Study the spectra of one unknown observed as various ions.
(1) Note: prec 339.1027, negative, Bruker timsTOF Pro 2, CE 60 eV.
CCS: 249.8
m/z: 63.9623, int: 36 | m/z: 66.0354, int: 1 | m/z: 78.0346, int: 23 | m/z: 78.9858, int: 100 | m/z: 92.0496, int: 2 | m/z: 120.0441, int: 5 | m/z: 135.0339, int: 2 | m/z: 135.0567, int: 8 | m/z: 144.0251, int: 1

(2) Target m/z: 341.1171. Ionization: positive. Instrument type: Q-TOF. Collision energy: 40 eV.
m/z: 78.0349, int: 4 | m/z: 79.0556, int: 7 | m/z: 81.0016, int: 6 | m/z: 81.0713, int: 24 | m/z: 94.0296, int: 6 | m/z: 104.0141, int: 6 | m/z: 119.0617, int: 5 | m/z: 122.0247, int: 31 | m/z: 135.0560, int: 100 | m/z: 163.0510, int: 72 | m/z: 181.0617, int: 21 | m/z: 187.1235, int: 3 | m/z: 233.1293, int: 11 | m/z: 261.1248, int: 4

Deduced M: 340.1100 from 339.1027 as [M-H]-; 340.1098 from 341.1171 as [M+H]+.
Identify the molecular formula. C15H20N2O5S
Key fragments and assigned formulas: from the [M+H]+ precursor, 181.0617 C8H9N2O3+, 163.0510 C8H7N2O2+, 135.0560 C7H7N2O+, 122.0247 C6H4NO2+, 81.0713 C6H9+
Suggested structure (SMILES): CN(C(=O)c1cccc(C(=O)O)n1)C1CCCCC1S(C)(=O)=O
